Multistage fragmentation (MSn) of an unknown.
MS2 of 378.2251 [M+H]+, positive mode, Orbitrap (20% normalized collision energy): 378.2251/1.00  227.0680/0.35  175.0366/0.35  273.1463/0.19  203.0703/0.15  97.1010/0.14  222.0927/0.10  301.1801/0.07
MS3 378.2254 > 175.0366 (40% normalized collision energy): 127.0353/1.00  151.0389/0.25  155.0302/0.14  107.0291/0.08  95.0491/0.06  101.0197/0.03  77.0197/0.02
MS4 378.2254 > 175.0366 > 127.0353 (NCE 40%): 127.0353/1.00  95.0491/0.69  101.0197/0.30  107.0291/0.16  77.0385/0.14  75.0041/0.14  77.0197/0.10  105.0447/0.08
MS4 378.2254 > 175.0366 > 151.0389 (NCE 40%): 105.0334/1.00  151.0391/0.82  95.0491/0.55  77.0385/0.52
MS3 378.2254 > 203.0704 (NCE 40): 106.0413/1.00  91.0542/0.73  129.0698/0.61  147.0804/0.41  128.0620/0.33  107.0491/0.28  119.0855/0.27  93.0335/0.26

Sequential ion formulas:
C19H31F3NO3+ -(C11H25NO2)-> C8H6F3O+ -(CHFO)-> C7H5F2+
C19H31F3NO3+ -(C7H20F3N)-> C12H11O3+
Suggest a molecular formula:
C19H30F3NO3
Predicted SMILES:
CCCCCCCOc1ccc(CCC(N)(CO)CO)cc1C(F)(F)F
What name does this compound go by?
Amiselimod
